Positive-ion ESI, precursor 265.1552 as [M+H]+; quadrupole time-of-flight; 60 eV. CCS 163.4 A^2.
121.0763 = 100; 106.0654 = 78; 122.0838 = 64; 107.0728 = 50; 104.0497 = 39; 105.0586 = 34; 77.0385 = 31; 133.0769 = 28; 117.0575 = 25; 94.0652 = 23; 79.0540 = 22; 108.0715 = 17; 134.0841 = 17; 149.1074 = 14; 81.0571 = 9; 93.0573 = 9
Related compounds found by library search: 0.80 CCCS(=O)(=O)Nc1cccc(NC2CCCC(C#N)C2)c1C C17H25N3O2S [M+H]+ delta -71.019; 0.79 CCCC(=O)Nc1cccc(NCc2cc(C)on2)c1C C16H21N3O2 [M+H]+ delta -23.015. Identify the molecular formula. C14H20N2O3. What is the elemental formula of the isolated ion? C14H21N2O3+. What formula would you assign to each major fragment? 133.0769 C8H9N2+, 122.0838 C7H10N2+, 121.0763 C7H9N2+, 107.0728 C7H9N+, 106.0654 C7H8N+, 105.0586 C7H7N+, 104.0497 C7H6N+, 77.0385 C6H5+. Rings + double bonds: 6. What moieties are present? ester; amide; methoxy; aniline nitrogen; benzene ring. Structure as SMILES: C(C)C(=O)Nc1cccc(NC(C)C(=O)OC)c1C. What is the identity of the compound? methyl 2-[(2-methyl-3-propanamidophenyl)amino]propanoate.
